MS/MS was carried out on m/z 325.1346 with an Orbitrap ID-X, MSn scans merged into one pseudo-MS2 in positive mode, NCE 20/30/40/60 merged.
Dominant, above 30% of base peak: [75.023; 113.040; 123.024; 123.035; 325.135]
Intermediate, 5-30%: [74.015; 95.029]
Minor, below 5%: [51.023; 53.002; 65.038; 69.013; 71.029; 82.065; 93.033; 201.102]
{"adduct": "[M+H]+", "neutral_mass": "324.1274", "formula": "C19H17FN2O2", "rdbe": "12", "groups": "amide, benzene ring, piperidine, aryl fluoride", "smiles": "c12ccccc1oc(C1CCN(C(=O)c3ccc(F)cc3)CC1)n2"}
